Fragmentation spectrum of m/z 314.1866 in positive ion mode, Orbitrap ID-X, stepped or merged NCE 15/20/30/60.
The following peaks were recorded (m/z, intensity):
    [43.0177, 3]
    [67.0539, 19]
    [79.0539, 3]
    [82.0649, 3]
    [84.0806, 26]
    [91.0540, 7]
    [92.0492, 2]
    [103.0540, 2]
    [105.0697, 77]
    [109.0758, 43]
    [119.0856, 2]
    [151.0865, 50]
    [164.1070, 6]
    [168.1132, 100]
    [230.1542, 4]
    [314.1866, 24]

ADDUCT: [M+H]+
CANDIDATE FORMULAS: C10H25ClFN7O (0.0 ppm), C9H25FN7O2P (+0.6 ppm), C18H23N3O2 (+0.9 ppm), C12H29Cl2N5 (-2.2 ppm), C13H24ClN7 (+3.7 ppm); 14 CHNOPSFCl formulas within 5 ppm
FORMULA: C18H23N3O2
FRAGMENTS: 168.1132 C8H14N3O+, 151.0865 C8H11N2O+, 109.0758 C6H9N2+, 105.0697 C8H9+, 84.0806 C5H10N+
SMILES: Cc1nc(C2(NC(=O)CC(C)c3ccccc3)CCCC2)no1
